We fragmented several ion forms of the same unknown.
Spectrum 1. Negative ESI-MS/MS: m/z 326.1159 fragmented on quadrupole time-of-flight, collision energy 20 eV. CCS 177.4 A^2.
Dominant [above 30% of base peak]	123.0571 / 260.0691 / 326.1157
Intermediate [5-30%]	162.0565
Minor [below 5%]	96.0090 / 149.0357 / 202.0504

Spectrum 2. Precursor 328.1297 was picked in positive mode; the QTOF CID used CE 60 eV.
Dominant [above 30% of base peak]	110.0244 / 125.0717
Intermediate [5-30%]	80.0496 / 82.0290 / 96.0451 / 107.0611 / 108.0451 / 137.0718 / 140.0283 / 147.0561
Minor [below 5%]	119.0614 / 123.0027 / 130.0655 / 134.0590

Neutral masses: 327.1232 from 326.1159 as [M-H]-; 327.1224 from 328.1297 as [M+H]+.
1. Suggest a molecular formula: C17H17N3O4
2. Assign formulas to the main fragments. from the [M+H]+ precursor, 125.0717 C6H9N2O+, 110.0244 C5H4NO2+, 108.0451 C6H6NO+, 96.0451 C5H6NO+, 82.0290 C4H4NO+
3. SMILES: Cc1ccc(O)c(NC(=O)CN2C(=O)C3C4C=CC(C4)C3C2=O)n1
